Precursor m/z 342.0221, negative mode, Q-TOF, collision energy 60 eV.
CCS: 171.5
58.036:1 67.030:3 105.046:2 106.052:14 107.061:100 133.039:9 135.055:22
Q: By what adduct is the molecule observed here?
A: [M-H]-
Q: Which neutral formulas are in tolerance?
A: C14H12Cl2FN3O2 (+0.9 ppm), C8H9F4N7S2 (-0.9 ppm), C11H18ClNO5S2 (-6.2 ppm), C11H16Cl2FN3O2S (-8.9 ppm), C14H11F2NO5S (-9.4 ppm); 112 CHNOPSFCl formulas within 10 ppm
Q: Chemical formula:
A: C14H12Cl2FN3O2
Q: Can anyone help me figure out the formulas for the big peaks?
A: 135.055 C7H7N2O-; 133.039 C7H5N2O-; 107.061 C6H7N2-; 106.052 C6H6N2-
Q: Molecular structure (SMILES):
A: Fc1cc(C(=O)NC2(c3ncc[nH]3)CCOC2)c(Cl)cc1Cl
